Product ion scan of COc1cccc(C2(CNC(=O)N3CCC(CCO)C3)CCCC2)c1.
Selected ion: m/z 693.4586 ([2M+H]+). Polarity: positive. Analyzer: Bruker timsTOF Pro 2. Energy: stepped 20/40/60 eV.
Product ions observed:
347.233:100 (C20H31N2O3+)
159.114:3 (C7H15N2O2+)
142.087:11 (C7H12NO2+)
116.108:22 (C6H14NO+)
99.081:5 (C6H11O+)
